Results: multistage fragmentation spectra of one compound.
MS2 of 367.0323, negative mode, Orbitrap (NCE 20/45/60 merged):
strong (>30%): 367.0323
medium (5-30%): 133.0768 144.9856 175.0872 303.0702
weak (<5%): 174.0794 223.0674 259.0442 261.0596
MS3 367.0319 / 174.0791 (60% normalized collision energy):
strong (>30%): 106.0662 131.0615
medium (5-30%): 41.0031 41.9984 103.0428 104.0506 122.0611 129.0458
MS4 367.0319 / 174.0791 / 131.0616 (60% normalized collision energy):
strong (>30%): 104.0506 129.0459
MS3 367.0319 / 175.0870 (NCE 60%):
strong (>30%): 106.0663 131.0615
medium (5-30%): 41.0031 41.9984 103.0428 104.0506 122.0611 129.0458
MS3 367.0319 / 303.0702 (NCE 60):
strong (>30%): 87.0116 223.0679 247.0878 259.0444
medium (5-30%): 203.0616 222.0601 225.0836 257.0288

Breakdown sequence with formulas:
C16H13ClFN2O3S-, minus C6H3ClFO2S gives C10H10N2O-, minus C2H3O gives C8H7N2-
C16H13ClFN2O3S-, minus C6H2ClFO2S gives C10H11N2O-
Precursor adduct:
[M-H]-
Q: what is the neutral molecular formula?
C16H14ClFN2O3S
Predicted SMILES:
CC(=O)N1Cc2ccc(NS(=O)(=O)c3cc(F)cc(Cl)c3)cc2C1
